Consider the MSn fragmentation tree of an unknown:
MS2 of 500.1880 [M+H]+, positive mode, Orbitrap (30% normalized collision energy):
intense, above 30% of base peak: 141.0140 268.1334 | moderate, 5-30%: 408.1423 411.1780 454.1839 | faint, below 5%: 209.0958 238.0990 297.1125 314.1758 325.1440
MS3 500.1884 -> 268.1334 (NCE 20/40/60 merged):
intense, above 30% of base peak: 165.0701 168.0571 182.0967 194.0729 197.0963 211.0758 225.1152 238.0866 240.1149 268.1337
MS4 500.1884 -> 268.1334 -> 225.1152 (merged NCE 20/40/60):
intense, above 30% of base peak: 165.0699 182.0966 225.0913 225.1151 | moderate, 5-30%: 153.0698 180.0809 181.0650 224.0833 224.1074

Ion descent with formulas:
C27H28F2NO6+ -(C10H10F2O4)-> C17H18NO2+ -(C2H3O)-> C15H15NO+
What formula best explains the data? C27H27F2NO6
Structure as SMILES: O(CC)Cc1cc(OC)c(-c2ccc(CC(NC(=O)c3c(F)cccc3F)C(=O)O)cc2)c(OC)c1
Putative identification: Firategrast
